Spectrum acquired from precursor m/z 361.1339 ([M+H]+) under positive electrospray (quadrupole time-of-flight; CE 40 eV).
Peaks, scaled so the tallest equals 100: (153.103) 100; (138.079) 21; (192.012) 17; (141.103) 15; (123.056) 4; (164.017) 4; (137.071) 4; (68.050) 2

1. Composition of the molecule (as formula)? C17H20N4O3S
2. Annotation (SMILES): CCc1nn(C)c(OC)c1CNC(=O)c1nc(-c2ccco2)sc1C
